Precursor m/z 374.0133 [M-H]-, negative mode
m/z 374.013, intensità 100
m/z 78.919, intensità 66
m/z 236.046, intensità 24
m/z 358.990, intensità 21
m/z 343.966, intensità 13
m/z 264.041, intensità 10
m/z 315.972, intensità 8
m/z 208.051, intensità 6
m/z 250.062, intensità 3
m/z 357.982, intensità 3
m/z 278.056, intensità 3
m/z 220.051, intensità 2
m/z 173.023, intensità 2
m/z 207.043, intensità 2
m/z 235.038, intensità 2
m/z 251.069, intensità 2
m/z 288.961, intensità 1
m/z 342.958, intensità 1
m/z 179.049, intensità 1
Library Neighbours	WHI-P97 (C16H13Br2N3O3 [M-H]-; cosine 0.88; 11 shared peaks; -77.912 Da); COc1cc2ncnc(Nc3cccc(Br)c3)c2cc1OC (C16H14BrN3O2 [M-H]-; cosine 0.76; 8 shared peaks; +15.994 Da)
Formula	C16H14BrN3O3
Neutral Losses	CH3 (a methyl radical) to 358.990
Rdbe	11
Smiles	COc1cc2ncnc(Nc3ccc(O)c(Br)c3)c2cc1OC
Name	WHI-P154
Instrument	Orbitrap ID-X, MSn scans merged into one pseudo-MS2
Collision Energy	NCE 20/30/40/45/60 merged
